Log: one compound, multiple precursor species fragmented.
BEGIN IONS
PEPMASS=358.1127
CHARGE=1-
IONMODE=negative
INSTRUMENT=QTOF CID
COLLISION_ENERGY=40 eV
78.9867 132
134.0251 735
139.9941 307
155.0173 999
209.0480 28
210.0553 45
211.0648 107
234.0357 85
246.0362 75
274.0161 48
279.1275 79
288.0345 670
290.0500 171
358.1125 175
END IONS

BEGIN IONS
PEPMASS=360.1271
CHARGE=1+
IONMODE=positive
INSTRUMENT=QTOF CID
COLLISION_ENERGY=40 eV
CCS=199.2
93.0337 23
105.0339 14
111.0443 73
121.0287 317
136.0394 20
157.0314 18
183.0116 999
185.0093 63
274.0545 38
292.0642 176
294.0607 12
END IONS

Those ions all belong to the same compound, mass 359.1200 from 358.1127 as [M-H]-; 359.1198 from 360.1271 as [M+H]+.
{"formula": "C19H21NO4S", "fragments": "from the [M+H]+ precursor, 292.0642 C14H14NO4S+, 274.0545 C14H12NO3S+, 183.0116 C8H7O3S+, 121.0287 C7H5O2+", "smiles": "CS(=O)(=O)c1ccc(C(=O)Nc2cccc(OC3CCCC3)c2)cc1", "name": "N-[3-(cyclopentyloxy)phenyl]-4-methanesulfonylbenzamide"}
